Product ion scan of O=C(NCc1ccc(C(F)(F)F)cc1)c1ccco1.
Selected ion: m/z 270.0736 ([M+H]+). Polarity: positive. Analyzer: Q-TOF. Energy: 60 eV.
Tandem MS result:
strong (>30%): 109.0453
medium (5-30%): 83.0297 99.0233 119.0296 139.0356 159.0422
weak (<5%): 89.0391 95.0133
CCS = 158.7
